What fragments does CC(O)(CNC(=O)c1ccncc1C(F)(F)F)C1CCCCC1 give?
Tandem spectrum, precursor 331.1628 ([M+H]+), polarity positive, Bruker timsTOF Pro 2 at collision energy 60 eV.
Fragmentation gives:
strong (>30%): 147.030 [C6H4F3N+] 148.038 [C6H5F3N+]
medium (5-30%): 128.031 [C6H4F2N+] 144.026 101.020 173.032 [C7H4F3N2+] 96.025
weak (<5%): 175.048 [C7H6F3N2+] 163.067 176.069 215.043 [C9H6F3N2O+] 161.045 203.043 [C8H6F3N2O+] 146.022 [C6H3F3N+] 143.042 98.040 79.042 162.053 97.032 175.024 [C7H4F3NO+]
CCS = 182.5
